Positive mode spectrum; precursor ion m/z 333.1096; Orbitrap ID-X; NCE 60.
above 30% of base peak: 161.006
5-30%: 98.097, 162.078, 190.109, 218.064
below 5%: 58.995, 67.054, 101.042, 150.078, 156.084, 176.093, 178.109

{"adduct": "[M+H]+", "neutral_mass": "332.1017", "formula": "C17H20N2OS2", "rdbe": "9"}
